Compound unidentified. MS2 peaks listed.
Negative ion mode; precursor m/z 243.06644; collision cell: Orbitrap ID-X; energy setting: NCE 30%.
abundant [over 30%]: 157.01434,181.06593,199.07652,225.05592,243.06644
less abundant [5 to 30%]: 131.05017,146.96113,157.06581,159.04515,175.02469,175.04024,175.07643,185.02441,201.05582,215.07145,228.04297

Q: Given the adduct [M-H]-, what is the neutral mass? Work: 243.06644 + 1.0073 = 244.0737 Da.
Neutral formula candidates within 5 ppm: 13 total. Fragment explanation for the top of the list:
C6H14ClFN4O3 -0.5 ppm, 75%
C14H12O4 +0.6 ppm, 85%
C12H14F2OS +1.5 ppm, 52%
The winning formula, C14H12O4, shows a +0.6 ppm deviation and RDBE 9.
Major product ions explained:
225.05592 C14H9O3-, loss of water (H2O)
215.07145 C13H11O3-, loss of carbon monoxide (CO)
199.07652 C13H11O2-, loss of CO2
181.06593 C13H9O-, loss of CH2O3
Answer: Gnetol; C14H12O4; Oc1cc(O)cc(C=Cc2c(O)cccc2O)c1
Which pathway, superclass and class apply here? Shikimates and Phenylpropanoids / Stilbenoids / Monomeric stilbenes
Detected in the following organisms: Gnetum ula, Gnetum montanum and 6 more
